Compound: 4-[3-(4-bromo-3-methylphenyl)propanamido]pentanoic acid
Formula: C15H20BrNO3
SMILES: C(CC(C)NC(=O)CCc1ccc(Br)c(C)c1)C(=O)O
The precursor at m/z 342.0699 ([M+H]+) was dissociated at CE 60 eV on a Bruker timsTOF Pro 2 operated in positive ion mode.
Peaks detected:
s >30% | 100.0761 [C5H10NO+], 104.0618 [C8H8+], 117.0710 [C9H9+], 118.0785 [C9H10+], 182.9808 [C8H8Br+]
m 5-30% | 77.0391 [C6H5+], 78.0474, 83.0506 [C5H7O+], 91.0543 [C7H7+], 103.0541 [C8H7+], 115.0554 [C9H7+]
w <5% | 101.0598 [C5H9O2+], 116.0629 [C9H8+], 198.9977
CCS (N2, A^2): 169.5
